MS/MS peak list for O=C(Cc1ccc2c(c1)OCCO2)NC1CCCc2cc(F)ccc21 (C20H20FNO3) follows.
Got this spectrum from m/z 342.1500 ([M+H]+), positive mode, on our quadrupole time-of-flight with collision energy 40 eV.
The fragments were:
large [> 30 %]: 149.077 [C10H10F+] 149.060
medium [5–30 %]: 109.045 [C7H6F+]
small [≤ 5 %]: 129.070 [C10H9+] 134.053 [C9H7F+] 147.061 [C10H8F+] 194.082 [C10H12NO3+]
CCS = 183.5
